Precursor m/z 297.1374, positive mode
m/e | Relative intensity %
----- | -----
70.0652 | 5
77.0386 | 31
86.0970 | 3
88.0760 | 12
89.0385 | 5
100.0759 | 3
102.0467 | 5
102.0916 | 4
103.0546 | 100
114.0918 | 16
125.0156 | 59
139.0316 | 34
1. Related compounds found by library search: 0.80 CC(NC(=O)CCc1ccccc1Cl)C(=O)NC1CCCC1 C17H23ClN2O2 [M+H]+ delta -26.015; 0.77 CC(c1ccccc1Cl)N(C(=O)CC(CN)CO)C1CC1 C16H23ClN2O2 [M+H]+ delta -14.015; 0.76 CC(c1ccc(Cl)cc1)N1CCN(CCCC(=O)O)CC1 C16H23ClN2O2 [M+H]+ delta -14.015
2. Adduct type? [M+H]+
3. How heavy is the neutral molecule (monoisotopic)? 296.1292
4. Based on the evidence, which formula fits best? C15H21ClN2O2
5. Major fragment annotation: 139.0316 C8H8Cl+, 125.0156 C7H6Cl+, 114.0918 C6H12NO+, 103.0546 C8H7+, 77.0386 C6H5+
6. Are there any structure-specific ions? 125.0156 = chlorobenzyl, 100.0759 = methylene-morpholinium, 77.0386 = phenyl
7. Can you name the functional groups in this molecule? amide; tertiary amine; benzene ring; morpholine; aryl chloride
8. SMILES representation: CN1CCOC(CNC(=O)CCc2cccc(Cl)c2)C1
9. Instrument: Bruker timsTOF Pro 2
10. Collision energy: 60 eV
11. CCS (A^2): 160.7
